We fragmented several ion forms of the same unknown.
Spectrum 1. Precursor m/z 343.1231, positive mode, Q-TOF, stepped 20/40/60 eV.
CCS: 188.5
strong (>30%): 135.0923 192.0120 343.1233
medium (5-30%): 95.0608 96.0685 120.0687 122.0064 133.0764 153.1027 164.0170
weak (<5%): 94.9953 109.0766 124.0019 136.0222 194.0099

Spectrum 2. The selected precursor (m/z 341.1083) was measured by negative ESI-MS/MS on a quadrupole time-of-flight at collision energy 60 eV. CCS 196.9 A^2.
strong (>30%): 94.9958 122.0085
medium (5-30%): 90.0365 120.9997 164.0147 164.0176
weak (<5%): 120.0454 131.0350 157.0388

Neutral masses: 342.1158 from 343.1231 as [M+H]+; 342.1156 from 341.1083 as [M-H]-.
{"formula": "C17H18N4O2S", "fragments": "from the [M-H]- precursor, 164.0176 C8H6NOS-; 122.0085 C6H4NS-; 120.9997 C6H3NS-; 120.0454 C7H6NO-; 90.0365 C6H4N-", "smiles": "Cc1cn2c(n1)CCC(NC(=O)c1ccc3c(c1)NC(=O)CS3)C2", "name": "N-{2-methyl-5H,6H,7H,8H-imidazo[1,2-a]pyridin-6-yl}-3-oxo-3,4-dihydro-2H-1,4-benzothiazine-6-carboxamide"}
